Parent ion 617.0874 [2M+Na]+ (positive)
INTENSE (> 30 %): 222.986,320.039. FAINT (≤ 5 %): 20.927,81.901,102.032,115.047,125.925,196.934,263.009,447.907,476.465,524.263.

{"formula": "C13H15NO3S2", "fragments": "320.039 C13H15NNaO3S2+", "name": "2-(N-cyclopropyl-1-{4H,6H,7H-thieno[3,2-c]thiopyran-4-yl}formamido)acetic acid", "smiles": "C1CSC(C(=O)N(CC(=O)O)C2CC2)c2ccsc21", "instrument": "Bruker timsTOF Pro 2", "collision_energy": "40 eV", "ccs": "219.3"}
